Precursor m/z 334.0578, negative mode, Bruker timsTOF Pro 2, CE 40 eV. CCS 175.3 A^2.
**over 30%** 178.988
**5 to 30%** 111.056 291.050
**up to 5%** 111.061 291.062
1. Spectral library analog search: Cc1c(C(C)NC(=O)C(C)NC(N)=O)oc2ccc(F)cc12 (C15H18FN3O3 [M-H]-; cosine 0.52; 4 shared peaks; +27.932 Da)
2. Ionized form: [M-H]-
3. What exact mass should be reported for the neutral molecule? 335.0648
4. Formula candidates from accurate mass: C13H13ClF3N3O2 (+0.7 ppm), C10H20Cl2FN3O2S (+4.0 ppm), C12H13N7OS2 (+8.3 ppm); 83 CHNOPSFCl formulas within 10 ppm
5. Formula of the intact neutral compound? C13H13ClF3N3O2
6. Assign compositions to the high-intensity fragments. 291.050 C12H11ClF3N2O-; 178.988 C7H3ClF3-; 111.056 C5H7N2O-
7. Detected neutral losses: CHNO (isocyanic acid) to 291.050
8. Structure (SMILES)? FC(F)(F)c1cc(Cl)cc(C(=O)NC2CCN(C(N)=O)C2)c1
